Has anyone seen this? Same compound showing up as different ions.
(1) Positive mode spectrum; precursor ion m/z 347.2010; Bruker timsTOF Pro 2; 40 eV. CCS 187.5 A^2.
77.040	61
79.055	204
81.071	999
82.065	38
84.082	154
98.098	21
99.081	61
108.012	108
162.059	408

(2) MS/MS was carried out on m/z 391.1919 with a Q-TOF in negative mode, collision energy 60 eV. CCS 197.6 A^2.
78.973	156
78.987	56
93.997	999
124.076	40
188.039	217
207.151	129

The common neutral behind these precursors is 346.1937 from 347.2010 as [M+H]+, 346.1937 from 391.1919 as [M+HCOO]-.
1. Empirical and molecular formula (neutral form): C16H30N2O4S
2. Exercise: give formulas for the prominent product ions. from the [M+HCOO]- precursor, 207.151 C12H19N2O-, 188.039 C7H10NO3S-, 93.997 CH4NO2S-, 78.987 CH3O2S-, 78.973 HNO2S-
3. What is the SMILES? CC(C)OC1CC(NC(=O)C2CCN(S(C)(=O)=O)CC2)C1(C)C
